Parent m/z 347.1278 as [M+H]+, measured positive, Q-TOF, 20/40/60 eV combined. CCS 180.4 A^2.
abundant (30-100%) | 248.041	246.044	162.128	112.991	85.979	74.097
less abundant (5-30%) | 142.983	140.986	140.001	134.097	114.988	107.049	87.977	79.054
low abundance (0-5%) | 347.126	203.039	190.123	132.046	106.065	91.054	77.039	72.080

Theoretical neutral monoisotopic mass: 346.1197
Seeing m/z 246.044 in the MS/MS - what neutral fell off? C5H11NO
Best-fit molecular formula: C17H19ClN4O2
Chemical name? 2-[(5-chloropyrimidin-4-yl)formamido]-N,N-diethyl-2-phenylacetamide
Top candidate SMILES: CCN(CC)C(=O)C(NC(=O)c1ncncc1Cl)c1ccccc1
